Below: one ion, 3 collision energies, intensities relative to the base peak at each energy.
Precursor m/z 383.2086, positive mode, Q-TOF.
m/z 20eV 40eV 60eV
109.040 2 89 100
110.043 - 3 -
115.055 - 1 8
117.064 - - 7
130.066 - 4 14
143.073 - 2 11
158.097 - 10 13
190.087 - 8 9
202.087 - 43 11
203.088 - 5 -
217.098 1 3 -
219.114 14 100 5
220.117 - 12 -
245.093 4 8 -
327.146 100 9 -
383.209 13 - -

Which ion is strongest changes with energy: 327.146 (C17H19N4O3+) at the low end, 109.040 (C5H5N2O+) at the high end.
Adduct: [M+H]+
Fragments: 327.146 C17H19N4O3+, 219.114 C12H15N2O2+, 202.087 C12H12NO2+, 158.097 C11H12N+, 143.073 C10H9N+, 130.066 C9H8N+, 109.040 C5H5N2O+
Formula: C21H26N4O3
Smiles: Cc1c(C(=O)N2CCc3c(cccc3N3CCOC3=O)C2)cnn1C(C)(C)C
